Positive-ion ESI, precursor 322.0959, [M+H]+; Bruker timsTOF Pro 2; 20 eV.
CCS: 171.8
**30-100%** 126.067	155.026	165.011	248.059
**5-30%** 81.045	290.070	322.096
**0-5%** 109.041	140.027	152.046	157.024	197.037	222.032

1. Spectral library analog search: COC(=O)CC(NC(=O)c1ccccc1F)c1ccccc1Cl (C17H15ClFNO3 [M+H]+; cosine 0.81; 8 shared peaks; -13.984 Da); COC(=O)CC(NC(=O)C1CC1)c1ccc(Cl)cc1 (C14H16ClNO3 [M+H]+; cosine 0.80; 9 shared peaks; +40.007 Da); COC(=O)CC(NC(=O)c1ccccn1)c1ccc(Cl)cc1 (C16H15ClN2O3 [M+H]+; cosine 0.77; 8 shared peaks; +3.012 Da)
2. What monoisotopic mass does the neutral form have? 321.0880
3. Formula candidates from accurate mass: C8H22Cl2N5O2P (-0.6 ppm), C15H16ClN3O3 (+1.9 ppm), C12H23Cl2F2NS (-3.1 ppm), C11H14F3N5OS (+4.7 ppm), C9H18ClF2N3O5 (-5.2 ppm); 66 CHNOPSFCl formulas within 10 ppm
4. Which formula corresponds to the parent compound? C15H16ClN3O3
5. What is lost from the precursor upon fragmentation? CH4O (methanol) to 290.070
6. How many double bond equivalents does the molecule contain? 9
7. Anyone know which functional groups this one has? ester; amide; methoxy; benzene ring; pyrazole; aryl chloride
8. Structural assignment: COC(=O)CC(NC(=O)Cn1cccn1)c1ccccc1Cl
